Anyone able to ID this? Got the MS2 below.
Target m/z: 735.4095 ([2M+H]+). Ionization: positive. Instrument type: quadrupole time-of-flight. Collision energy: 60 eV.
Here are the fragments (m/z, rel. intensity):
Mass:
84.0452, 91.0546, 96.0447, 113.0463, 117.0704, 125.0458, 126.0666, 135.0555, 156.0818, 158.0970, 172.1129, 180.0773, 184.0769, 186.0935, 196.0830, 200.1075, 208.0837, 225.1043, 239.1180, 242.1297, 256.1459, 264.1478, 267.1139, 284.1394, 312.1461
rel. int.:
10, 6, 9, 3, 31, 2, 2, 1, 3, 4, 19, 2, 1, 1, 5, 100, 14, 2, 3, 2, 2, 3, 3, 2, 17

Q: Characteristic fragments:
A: 91.0546 = benzyl/tropylium
Q: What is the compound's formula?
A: C20H25N5O2
Q: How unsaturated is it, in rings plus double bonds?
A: 11
Q: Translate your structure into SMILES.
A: CC(C)(C)n1cc(C(=O)NC2CC(=O)N(C3CC3c3ccccc3)C2)nn1
